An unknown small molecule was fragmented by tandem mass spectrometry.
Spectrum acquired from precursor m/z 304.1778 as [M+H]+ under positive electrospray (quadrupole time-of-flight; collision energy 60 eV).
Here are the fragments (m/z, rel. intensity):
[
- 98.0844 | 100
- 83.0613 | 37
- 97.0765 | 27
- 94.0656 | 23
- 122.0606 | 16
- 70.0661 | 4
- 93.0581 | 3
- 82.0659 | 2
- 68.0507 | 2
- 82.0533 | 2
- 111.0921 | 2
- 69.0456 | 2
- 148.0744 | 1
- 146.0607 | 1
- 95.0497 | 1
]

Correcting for [M+H]+, the parent compound comes out at 304.1778 - 1.0073 = 303.1705 Da.
Formula: C15H21N5O2, +3.3 ppm, RDBE 8 (one of 16 candidates at 10 ppm).
Taking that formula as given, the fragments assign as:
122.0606 C7H8NO+, loss of C8H14N4O
98.0844 C5H10N2+, loss of C10H12N3O2
97.0765 C5H9N2+, loss of C10H13N3O2
94.0656 C6H8N+, loss of C9H14N4O2
83.0613 C4H7N2+, loss of C11H15N3O2
Assign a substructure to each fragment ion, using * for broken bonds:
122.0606 *Cc1nc(C)ccc1O
98.0844 *C1CN(*)CCN1C
97.0765 *C1CN(*)CCN1C
94.0656 *c1ccc(C)nc1*
It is 6-methyl-2-{[4-methyl-3-(3-methyl-1,2,4-oxadiazol-5-yl)piperazin-1-yl]methyl}pyridin-3-ol, C15H21N5O2; SMILES string Cc1ccc(O)c(CN2CCN(C)C(c3nc(C)no3)C2)n1.
